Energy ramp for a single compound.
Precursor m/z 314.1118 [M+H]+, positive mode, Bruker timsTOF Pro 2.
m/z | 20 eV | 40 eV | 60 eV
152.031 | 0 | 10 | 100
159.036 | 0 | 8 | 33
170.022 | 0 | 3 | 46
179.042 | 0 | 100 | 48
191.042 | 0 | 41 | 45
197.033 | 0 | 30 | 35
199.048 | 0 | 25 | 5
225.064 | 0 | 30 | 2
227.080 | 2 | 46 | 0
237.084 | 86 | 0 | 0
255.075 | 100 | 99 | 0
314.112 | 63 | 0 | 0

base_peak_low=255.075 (C12H10F3N2O+); base_peak_high=152.031 (C8H4F2N+)
1. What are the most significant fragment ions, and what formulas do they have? 255.075 C12H10F3N2O+, 237.084 C12H11F2N2O+, 227.080 C11H10F3N2+, 225.064 C11H8F3N2+, 199.048 C9H6F3N2+, 197.033 C9H4F3N2+, 191.042 C10H5F2N2+, 179.042 C9H5F2N2+
2. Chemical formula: C14H14F3N3O2
3. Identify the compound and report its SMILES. CNC(=O)C1CN(c2ccc(C(F)(F)F)c(C#N)c2)CCO1
4. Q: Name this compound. 4-[3-cyano-4-(trifluoromethyl)phenyl]-N-methylmorpholine-2-carboxamide
